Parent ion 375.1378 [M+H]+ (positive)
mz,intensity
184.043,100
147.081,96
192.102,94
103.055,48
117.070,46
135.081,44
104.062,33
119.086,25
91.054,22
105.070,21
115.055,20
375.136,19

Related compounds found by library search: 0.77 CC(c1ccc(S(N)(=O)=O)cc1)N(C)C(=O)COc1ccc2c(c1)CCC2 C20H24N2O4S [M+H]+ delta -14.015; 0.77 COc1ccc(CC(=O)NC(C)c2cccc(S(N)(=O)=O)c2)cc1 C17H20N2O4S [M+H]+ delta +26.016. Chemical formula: C19H22N2O4S. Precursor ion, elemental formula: C19H23N2O4S+. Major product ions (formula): 192.102 C11H14NO2+, 184.043 C8H10NO2S+, 147.081 C10H11O+, 135.081 C9H11O+, 119.086 C9H11+, 117.070 C9H9+, 104.062 C8H8+, 103.055 C8H7+. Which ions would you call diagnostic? 91.054 = benzyl/tropylium. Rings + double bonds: 10. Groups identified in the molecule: amide, sulfonamide, benzene ring. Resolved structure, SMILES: CC(NC(=O)COc1ccc2c(c1)CCC2)c1cccc(S(N)(=O)=O)c1. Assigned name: 2-(2,3-dihydro-1H-inden-5-yloxy)-N-[1-(3-sulfamoylphenyl)ethyl]acetamide. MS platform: Bruker timsTOF Pro 2. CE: stepped 20/40/60 eV. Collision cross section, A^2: 194.7.
